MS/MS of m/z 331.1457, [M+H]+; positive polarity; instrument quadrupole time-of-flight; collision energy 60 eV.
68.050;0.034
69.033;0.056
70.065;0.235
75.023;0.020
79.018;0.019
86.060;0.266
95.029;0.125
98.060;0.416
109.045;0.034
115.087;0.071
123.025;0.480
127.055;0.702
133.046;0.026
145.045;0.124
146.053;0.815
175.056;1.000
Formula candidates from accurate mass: C18H19FN2O3 (+1.4 ppm), C11H22N8S2 (-7.5 ppm), C12H24ClFN2O5 (+8.0 ppm), C12H28Cl2N4S (-8.3 ppm); 57 CHNOPSFCl formulas within 10 ppm. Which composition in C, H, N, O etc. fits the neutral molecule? C18H19FN2O3. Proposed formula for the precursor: C18H20FN2O3+. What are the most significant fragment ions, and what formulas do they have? 175.056 C11H8FO+; 146.053 C10H7F+; 127.055 C10H7+; 98.060 C5H8NO+; 86.060 C4H8NO+. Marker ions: 109.045 = fluorobenzyl; 70.065 = pyrrolinium (proline/pyrrolidine immonium). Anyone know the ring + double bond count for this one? 10. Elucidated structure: NC(=O)C1CCN(C(=O)CCc2ccc(-c3ccccc3F)o2)C1.
